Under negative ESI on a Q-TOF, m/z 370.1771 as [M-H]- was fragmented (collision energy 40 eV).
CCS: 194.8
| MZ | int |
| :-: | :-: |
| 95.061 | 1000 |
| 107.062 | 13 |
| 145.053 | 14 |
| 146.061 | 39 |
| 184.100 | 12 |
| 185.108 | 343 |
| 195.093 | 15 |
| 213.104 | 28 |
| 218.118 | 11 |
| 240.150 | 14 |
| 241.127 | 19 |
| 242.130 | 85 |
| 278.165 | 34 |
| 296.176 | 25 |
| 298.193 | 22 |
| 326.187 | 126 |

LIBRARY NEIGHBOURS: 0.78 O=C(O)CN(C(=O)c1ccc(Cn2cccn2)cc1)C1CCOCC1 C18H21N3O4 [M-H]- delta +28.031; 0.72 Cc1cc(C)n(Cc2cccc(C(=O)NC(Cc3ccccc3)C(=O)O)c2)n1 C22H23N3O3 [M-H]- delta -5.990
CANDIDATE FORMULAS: C20H25N3O4 (-0.3 ppm), C12H27ClFN7O3 (-1.1 ppm), C15H26ClN7O2 (+2.0 ppm), C16H21N9O2 (+6.9 ppm); 59 CHNOPSFCl formulas within 10 ppm
FORMULA: C20H25N3O4
NAME: 2-(1-{3-[(3,5-dimethyl-1H-pyrazol-1-yl)methyl]phenyl}-N-(oxan-4-yl)formamido)acetic acid
SMILES: Cc1cc(C)n(Cc2cccc(C(=O)N(CC(=O)O)C3CCOCC3)c2)n1
